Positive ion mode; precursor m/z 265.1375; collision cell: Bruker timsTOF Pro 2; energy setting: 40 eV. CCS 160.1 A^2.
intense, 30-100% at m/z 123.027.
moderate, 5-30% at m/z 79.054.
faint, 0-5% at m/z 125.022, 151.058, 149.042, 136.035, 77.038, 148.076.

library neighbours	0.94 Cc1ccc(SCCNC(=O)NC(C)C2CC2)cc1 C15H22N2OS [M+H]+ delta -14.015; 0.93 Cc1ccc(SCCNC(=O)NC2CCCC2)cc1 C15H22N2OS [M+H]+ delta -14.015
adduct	[M+H]+
neutral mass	264.1296
formula	C14H20N2OS
precursor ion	C14H21N2OS+
smiles	Cc1ccc(SCCNC(=O)NCC2CC2)cc1
